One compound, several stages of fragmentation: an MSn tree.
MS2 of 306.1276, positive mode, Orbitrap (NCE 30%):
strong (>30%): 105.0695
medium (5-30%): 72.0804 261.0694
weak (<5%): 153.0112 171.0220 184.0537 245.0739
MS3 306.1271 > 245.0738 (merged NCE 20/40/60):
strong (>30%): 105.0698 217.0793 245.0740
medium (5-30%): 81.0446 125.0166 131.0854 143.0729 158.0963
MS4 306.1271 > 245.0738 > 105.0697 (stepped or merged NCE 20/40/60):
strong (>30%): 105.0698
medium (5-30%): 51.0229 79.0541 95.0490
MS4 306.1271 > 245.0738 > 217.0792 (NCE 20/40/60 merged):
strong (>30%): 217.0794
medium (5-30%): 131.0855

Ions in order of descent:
C15H20N3O2S+ -(C2H7NO)-> C13H13N2OS+ -(C5H4N2OS)-> C8H9+
C15H20N3O2S+ -(C2H7NO)-> C13H13N2OS+ -(CO)-> C12H13N2S+
adduct: [M+H]+
formula: C15H19N3O2S
smiles: c1ccc(CSc2ncc(CO)n2CC(=O)NC)c(C)c1
